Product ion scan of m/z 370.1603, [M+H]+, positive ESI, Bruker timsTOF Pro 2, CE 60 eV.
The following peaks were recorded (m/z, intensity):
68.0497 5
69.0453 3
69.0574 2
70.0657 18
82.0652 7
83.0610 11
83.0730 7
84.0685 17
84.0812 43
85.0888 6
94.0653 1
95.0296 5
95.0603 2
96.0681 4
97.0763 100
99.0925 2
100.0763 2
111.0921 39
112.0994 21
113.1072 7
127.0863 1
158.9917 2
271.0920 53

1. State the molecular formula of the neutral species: C17H24FN3O3S
2. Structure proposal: CC(C(=O)N1CCCC1)N1CCN(S(=O)(=O)c2cccc(F)c2)CC1
